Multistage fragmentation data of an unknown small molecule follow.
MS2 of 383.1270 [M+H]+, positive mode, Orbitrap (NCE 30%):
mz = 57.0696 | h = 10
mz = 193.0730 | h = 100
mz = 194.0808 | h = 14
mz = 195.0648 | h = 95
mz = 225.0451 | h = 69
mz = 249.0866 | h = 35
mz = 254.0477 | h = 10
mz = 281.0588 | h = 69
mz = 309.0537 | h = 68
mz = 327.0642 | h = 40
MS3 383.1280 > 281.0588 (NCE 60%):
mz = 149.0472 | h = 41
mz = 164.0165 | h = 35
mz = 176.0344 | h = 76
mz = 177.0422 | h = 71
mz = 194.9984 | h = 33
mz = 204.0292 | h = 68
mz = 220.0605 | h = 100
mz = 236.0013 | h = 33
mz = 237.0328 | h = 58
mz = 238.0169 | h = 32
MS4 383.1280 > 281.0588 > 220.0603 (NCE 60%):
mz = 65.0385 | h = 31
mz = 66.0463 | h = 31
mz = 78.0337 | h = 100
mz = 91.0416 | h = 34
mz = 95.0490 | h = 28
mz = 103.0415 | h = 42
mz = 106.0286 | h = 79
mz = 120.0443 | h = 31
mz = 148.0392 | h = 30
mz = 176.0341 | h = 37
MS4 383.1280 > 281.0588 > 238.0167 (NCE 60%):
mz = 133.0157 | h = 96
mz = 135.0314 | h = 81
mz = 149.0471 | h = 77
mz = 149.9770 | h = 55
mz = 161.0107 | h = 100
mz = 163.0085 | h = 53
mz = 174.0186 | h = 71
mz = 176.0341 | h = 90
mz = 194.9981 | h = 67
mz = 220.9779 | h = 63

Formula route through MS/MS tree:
C17H23N2O6S+ -(C5H10O2)-> C12H13N2O4S+ -(CH3NS)-> C11H10NO4+
C17H23N2O6S+ -(C5H10O2)-> C12H13N2O4S+ -(C2H5N)-> C10H8NO4S+
- Candidate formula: C17H22N2O6S
- Exam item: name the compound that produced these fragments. butyl {[5-(3,4,5-trimethoxyphenyl)-1,3,4-oxadiazol-2-yl]sulfanyl}acetate
- Elucidated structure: CCCCOC(=O)CSc1nnc(-c2cc(OC)c(OC)c(OC)c2)o1
